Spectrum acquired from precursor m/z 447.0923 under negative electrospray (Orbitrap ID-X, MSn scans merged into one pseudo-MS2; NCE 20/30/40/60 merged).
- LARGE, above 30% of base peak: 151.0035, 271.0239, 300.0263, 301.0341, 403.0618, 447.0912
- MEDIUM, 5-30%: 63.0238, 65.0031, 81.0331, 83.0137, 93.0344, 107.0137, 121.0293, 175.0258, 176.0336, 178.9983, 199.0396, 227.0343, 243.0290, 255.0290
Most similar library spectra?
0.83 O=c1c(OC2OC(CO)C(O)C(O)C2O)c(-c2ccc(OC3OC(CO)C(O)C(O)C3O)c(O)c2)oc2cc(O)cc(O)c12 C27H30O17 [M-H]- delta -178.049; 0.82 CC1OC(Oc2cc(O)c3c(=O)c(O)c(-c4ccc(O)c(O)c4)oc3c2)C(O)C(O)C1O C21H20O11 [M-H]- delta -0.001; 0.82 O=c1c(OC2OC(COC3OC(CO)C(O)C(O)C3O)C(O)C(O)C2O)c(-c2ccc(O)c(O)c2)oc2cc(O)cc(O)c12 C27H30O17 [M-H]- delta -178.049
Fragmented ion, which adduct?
[M-H]-
Which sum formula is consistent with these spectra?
C21H20O11
Give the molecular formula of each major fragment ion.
301.0341 C15H9O7-; 300.0263 C15H8O7-; 271.0239 C14H7O6-
Classification:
Flavonoids / Flavonoid glycosides
Biosynthetic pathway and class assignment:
Shikimates and Phenylpropanoids; Flavonoids; Flavonols
Annotation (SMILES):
CC1OC(Oc2c(-c3ccc(O)c(O)c3)oc3cc(O)cc(O)c3c2=O)C(O)C(O)C1O
Which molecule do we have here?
quercitrin
Found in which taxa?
Hypericum perforatum, Malus pumila and others
